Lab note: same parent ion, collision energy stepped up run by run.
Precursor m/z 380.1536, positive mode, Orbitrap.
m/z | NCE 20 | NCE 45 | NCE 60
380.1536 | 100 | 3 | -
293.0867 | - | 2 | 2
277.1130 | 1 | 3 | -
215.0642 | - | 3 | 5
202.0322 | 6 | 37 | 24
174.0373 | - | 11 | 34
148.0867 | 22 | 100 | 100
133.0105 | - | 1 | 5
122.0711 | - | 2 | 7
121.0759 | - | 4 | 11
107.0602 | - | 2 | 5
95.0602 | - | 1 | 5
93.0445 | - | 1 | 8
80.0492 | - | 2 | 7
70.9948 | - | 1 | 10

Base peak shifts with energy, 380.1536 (C20H22N5OS+) first, then 148.0867 (C8H10N3+) at the top of the ramp.
Adduct: [M+H]+
Fragments: 202.0322 C11H8NOS+, 174.0373 C10H8NS+, 148.0867 C8H10N3+, 121.0759 C7H9N2+
Formula: C20H21N5OS
Smiles: Cc1ccc(N2CC(N(C)C(=O)c3sc(-c4ccccc4)nc3C)C2)nn1
